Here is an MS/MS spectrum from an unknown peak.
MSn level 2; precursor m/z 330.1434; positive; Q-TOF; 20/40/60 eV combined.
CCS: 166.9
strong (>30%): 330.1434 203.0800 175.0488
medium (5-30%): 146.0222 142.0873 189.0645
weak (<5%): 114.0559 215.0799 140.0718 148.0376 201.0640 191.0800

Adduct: [M+H]+
Neutral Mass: 329.1351
Precursor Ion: C15H19F3N3O2+
Fragments: 215.0799 C10H10F3N2+; 203.0800 C9H10F3N2+; 189.0645 C8H8F3N2+; 175.0488 C7H6F3N2+; 146.0222 C6H3F3N+; 142.0873 C7H12NO2+; 140.0718 C7H10NO2+; 114.0559 C5H8NO2+
Formula: C15H18F3N3O2
Rdbe: 7
Groups: lactone, tertiary amine, aniline nitrogen, pyridine, trifluoromethyl
Smiles: O=C1OCCC1N1CCCN(c2ccc(C(F)(F)F)cn2)CC1
